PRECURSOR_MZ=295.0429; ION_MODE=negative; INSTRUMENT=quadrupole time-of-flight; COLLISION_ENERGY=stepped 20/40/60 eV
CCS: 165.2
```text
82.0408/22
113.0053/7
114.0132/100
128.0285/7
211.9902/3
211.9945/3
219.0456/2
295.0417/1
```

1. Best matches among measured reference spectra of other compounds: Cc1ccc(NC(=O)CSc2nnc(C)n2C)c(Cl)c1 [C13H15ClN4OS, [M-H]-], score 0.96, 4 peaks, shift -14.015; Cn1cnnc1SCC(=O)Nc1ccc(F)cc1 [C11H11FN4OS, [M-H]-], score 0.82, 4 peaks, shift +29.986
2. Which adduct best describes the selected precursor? [M-H]-
3. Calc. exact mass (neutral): 296.0499
4. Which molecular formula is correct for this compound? C12H13ClN4OS
5. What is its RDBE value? 8
6. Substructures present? amide; thioether; benzene ring; aryl chloride
7. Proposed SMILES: C(NC(=O)CSc1nncn1C)c1ccc(Cl)cc1
